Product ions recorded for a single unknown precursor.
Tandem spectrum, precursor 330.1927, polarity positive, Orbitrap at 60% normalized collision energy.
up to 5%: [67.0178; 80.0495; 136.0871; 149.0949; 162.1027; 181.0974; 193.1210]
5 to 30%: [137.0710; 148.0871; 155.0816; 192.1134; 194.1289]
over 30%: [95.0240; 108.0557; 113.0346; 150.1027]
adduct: [M+H]+
formula: C17H23N5O2
smiles: O1CCN(c2ccc(N(C)C(=O)c3ccn(C(C)C)n3)cn2)CC1
